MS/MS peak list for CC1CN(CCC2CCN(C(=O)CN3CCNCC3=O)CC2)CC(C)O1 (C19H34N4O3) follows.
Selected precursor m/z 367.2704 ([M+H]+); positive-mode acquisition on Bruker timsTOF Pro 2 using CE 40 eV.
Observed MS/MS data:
MZ	Relative intensity
85.0766	100
141.0661	54
112.1124	54
113.0712	43
227.2122	6
126.1277	2
Ion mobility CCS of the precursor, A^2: 186.6
